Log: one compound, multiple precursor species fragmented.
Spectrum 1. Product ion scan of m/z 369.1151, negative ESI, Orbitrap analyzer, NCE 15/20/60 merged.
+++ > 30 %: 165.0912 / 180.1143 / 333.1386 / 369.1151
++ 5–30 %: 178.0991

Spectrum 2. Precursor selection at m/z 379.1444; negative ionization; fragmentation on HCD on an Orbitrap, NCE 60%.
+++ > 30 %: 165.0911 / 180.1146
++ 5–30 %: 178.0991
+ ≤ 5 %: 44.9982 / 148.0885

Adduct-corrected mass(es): 334.1457 from 369.1151 as [M+Cl]-, 334.1462 from 379.1444 as [M+HCOO]-.
Question: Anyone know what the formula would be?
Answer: C16H22N4O2S
Question: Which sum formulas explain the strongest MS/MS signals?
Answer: from the [M+HCOO]- precursor, 180.1146 C9H14N3O-; 178.0991 C9H12N3O-
Question: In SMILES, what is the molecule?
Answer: CC(NC(=O)Nc1cc(C2CCCOC2)nn1C)c1cccs1
